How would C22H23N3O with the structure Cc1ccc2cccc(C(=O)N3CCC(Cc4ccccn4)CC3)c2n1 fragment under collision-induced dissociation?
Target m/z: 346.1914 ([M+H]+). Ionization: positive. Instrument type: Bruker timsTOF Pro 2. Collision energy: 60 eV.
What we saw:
BEGIN PEAKS
  89.039:2 (C7H5+)
  115.055:100 (C9H7+)
  140.050:4 (C10H6N+)
  141.058:5 (C10H7N+)
  142.066:87 (C10H8N+)
  170.061:56 (C11H8NO+)
END PEAKS
Ion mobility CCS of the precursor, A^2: 188.6
